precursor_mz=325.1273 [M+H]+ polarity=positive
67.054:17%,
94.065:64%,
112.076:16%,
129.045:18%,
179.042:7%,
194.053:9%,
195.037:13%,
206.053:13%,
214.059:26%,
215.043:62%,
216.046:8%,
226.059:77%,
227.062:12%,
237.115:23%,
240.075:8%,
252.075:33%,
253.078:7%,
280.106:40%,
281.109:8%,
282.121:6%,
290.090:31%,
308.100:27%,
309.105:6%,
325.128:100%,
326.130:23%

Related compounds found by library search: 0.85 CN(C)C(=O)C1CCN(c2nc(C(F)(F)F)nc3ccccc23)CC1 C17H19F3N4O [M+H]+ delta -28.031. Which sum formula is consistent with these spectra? C15H15F3N4O. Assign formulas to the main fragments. 290.090 C15H11F3N3+, 280.106 C14H13F3N3+, 252.075 C12H9F3N3+, 226.059 C10H7F3N3+, 94.065 C6H8N+. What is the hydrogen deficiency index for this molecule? 9. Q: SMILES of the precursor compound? NC(=O)C1CCCN(c2nc(C(F)(F)F)nc3ccccc23)C1. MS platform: Bruker timsTOF Pro 2. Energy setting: 40 eV. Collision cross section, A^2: 165.4.
